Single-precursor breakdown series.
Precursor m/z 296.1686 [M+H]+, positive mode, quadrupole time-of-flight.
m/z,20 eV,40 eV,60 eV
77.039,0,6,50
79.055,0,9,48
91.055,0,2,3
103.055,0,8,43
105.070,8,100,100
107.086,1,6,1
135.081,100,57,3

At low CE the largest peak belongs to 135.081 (C9H11O+); by high CE, 105.070 (C8H9+) is largest.
For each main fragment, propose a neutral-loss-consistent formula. 135.081 C9H11O+; 105.070 C8H9+; 103.055 C8H7+; 79.055 C6H7+; 77.039 C6H5+
Formula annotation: C16H25NO2S
Structure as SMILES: COc1ccc(C)cc1CSC(C)C(=O)NC(C)(C)C
State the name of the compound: N-tert-butyl-2-{[(2-methoxy-5-methylphenyl)methyl]sulfanyl}propanamide
